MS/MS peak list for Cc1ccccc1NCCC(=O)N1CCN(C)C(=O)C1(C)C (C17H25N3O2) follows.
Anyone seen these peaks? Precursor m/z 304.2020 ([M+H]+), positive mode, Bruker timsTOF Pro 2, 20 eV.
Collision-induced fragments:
DOMINANT, 30-100%: 120.0811 143.1182 185.1289 197.1289 304.2026 | INTERMEDIATE, 5-30%: 99.0924 115.1235 126.0918 | MINOR, 0-5%: 86.0605 100.0763 162.0915
